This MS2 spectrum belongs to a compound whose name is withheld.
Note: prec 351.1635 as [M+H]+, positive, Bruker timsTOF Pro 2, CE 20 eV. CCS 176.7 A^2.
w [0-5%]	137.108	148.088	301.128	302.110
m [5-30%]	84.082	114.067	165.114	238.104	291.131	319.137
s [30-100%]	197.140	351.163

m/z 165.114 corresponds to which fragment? C8H13N4+
Identify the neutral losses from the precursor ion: CH4O (methanol) to 319.137
Which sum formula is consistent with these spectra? C17H20F2N4O2
From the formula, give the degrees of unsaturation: 9
Detected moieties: amide, methoxy, benzene ring, piperidine, aryl fluoride
Identified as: 2-(2,3-difluorophenyl)-1-{2-[3-(methoxymethyl)-1H-1,2,4-triazol-5-yl]piperidin-1-yl}ethan-1-one
Structure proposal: COCc1n[nH]c(C2CCCCN2C(=O)Cc2cccc(F)c2F)n1
